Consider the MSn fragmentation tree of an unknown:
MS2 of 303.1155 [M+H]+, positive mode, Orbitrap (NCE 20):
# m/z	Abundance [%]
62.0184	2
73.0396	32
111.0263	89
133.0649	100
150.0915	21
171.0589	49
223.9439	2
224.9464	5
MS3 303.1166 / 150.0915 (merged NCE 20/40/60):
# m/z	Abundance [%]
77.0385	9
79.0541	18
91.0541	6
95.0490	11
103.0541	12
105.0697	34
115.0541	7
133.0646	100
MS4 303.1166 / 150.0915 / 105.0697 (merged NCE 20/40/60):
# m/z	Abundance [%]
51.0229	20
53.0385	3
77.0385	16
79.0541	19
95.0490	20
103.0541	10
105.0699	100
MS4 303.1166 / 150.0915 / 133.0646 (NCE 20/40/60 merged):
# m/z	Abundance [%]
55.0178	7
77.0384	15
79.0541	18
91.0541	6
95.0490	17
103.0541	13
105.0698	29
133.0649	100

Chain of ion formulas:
C16H19N2O2S+, minus C7H7NOS gives C9H12NO+, minus CH3NO gives C8H9+
C16H19N2O2S+, minus C7H7NOS gives C9H12NO+, minus H3N gives C9H9O+
Formula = C16H18N2O2S
Smiles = O=C(NCc1ccc(C)s1)NC1c2ccccc2CC1O
